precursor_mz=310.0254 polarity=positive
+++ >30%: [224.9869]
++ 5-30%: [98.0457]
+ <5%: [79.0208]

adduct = [M+H]+
formula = C12H9Cl2N5O
fragments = 224.9869 C11H7Cl2O+, 98.0457 C2H4N5+
groups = benzene ring, furan, aryl chloride
smiles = n1n[nH]nc1NCc1ccc(-c2cc(Cl)ccc2Cl)o1
instrument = Orbitrap ID-X
collision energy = NCE 15
